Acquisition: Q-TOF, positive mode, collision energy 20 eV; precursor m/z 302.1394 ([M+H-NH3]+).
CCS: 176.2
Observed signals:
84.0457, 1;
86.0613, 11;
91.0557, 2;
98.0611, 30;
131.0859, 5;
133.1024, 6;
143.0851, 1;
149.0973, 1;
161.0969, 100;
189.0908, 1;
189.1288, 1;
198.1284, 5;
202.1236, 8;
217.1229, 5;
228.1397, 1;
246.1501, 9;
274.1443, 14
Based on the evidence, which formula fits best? C17H22N2O4. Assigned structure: NC(=O)C1(NC(=O)COc2ccc3c(c2)CCCC3)CC(O)C1.
